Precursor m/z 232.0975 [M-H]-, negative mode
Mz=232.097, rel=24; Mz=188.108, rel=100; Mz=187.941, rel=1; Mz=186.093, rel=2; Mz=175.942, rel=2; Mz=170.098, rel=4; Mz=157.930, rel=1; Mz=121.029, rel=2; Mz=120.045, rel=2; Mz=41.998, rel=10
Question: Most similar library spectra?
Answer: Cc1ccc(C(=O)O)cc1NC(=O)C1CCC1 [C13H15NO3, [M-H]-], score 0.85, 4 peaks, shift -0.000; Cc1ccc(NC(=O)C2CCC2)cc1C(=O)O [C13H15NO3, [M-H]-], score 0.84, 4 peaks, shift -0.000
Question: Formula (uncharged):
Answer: C13H15NO3
Question: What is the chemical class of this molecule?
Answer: Organic acids and derivatives / Carboxylic acids and derivatives
Question: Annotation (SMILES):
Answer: N1(C(C(=O)O)C(C)C)Cc2ccccc2C1=O
Question: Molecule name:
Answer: (2R)-3-methyl-2-(1-oxo-2,3-dihydro-1H-isoindol-2-yl)butanoic acid
Question: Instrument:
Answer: Orbitrap ID-X
Question: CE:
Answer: NCE 20
